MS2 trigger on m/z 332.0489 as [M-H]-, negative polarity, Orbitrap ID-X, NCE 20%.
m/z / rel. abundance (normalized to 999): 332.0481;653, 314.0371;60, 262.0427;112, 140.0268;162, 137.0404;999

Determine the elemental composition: C17H13ClFNO3. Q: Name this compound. SEC inhibitor KL-2. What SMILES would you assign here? c1(C)ccc(Cl)cc1NC(=O)C(=O)C=C(O)c1ccc(F)cc1.
